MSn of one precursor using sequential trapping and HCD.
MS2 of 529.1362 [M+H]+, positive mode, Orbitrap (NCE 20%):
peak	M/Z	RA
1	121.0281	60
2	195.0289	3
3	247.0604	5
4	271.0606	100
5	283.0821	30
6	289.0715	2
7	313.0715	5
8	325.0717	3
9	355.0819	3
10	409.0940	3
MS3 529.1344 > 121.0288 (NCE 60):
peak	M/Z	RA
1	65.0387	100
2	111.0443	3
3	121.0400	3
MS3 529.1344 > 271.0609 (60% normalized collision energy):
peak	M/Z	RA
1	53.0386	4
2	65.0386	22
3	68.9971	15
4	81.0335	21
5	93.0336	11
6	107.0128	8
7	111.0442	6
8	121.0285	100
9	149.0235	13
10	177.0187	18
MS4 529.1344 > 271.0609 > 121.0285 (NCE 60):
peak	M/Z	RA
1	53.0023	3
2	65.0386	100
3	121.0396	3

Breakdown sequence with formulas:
C26H25O12+ -(C19H20O10)-> C7H5O2+
C26H25O12+ -(C11H14O7)-> C15H11O5+ -(C8H6O3)-> C7H5O2+
Formula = C26H24O12
Smiles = O=C(OC1C(c2c(O)cc(O)c(C(=O)c3ccc(O)cc3)c2O)OC(CO)C(O)C1O)c1ccc(O)cc1
